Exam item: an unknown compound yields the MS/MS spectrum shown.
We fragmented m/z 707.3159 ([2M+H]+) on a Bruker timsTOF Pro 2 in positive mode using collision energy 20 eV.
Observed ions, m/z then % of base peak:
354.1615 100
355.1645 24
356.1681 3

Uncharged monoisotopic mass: 353.1540
Composition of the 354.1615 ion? C20H21FN3O2+
Deduce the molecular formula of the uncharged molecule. C20H20FN3O2
Suggested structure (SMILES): CCOc1cccc(C(C)NC(=O)c2c[nH]nc2-c2ccccc2F)c1
